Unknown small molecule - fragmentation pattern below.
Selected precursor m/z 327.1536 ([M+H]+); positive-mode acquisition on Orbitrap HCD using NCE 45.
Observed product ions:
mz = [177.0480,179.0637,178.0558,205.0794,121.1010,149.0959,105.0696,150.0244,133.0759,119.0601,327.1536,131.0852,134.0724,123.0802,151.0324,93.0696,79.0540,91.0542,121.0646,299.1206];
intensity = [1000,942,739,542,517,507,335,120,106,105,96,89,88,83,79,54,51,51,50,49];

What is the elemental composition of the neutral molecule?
C19H22N2OS
SMILES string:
CCn1c(SCCOc2ccc(C)c(C)c2)nc2ccccc21
